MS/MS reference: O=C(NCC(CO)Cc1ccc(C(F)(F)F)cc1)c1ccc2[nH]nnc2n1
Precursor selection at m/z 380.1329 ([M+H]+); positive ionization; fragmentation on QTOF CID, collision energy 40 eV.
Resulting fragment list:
"Ion m/z","Int. %","Annotation"
"119.025","75",""
"119.036","60",""
"147.031","64",""
"153.052","76",""
"159.042","81","C8H6F3+"
"176.057","32","C7H6N5O+"
"179.067","93",""
"199.074","100","C11H10F3+"
